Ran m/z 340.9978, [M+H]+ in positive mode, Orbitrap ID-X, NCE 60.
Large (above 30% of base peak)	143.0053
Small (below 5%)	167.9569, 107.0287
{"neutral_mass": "339.9907", "formula": "C14H10ClFN2OS2", "fragments": "143.0053 C7H5ClF+", "smiles": "Cn1c(SCc2c(F)cccc2Cl)nc2ccsc2c1=O"}
